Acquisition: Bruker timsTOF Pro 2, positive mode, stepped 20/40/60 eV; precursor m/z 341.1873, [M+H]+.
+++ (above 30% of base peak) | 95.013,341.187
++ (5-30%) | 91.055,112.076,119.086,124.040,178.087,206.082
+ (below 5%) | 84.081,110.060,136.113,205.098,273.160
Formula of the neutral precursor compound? C20H24N2O3. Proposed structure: CC(CNC(=O)C1CCN(C(=O)c2ccco2)CC1)c1ccccc1. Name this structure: 1-(furan-2-carbonyl)-N-(2-phenylpropyl)piperidine-4-carboxamide.
